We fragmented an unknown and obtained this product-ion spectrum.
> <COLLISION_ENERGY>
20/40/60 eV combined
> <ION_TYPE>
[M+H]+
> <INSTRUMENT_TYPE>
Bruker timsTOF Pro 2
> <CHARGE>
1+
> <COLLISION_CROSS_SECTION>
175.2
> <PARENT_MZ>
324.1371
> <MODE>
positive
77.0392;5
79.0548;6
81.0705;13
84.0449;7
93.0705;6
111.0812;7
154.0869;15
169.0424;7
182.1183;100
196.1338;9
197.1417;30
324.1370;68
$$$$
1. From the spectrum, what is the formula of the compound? C17H22ClNO3
2. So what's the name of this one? 2-(2-chlorophenoxy)-1-{7-oxa-2-azaspiro[3.5]nonan-2-yl}butan-1-one
3. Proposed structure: c1(OC(CC)C(=O)N2CC3(CCOCC3)C2)ccccc1Cl
